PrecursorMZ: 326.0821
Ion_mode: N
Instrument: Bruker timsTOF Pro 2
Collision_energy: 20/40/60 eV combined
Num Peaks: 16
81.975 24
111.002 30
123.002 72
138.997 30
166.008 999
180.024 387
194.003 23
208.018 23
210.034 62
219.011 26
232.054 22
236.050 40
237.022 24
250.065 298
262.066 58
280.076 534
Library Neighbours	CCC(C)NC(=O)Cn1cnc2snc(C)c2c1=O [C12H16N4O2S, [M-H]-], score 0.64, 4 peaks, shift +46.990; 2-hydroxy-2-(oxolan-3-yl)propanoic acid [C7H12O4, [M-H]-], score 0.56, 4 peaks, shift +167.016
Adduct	[M+HCOO]-
Candidate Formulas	C6H14F3N3O6 (+1.5 ppm), C12H15N3O3S (+1.7 ppm), C7H10F3N7O2 (-3.2 ppm), C7H15F4N3O2S (+6.4 ppm); 32 CHNOPSFCl formulas within 10 ppm
Formula	C12H15N3O3S
Fragments	280.076 C12H14N3O3S-, 250.065 C11H12N3O2S-, 210.034 C8H8N3O2S-, 180.024 C7H6N3OS-, 166.008 C6H4N3OS-
Neutral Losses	CH2O2 (formic acid from the adduct) to 280.076
Smiles	C(C(O)C1(O)CCC1)n1cnc2snc(C)c2c1=O
